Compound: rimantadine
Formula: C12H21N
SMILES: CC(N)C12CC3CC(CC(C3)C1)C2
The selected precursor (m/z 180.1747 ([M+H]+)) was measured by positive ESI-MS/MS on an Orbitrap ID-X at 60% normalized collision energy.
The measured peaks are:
(55.0539, 25%) [C4H7+] (67.0539, 45%) [C5H7+] (79.0539, 89%) [C6H7+]
(81.0695, 100%) [C6H9+] (91.0539, 28%) (93.0696, 82%) [C7H9+]
(95.0852, 36%) [C7H11+] (107.0852, 56%) [C8H11+] (121.1009, 31%) [C9H13+]
(135.1166, 22%) [C10H15+] (163.1480, 26%) [C12H19+]
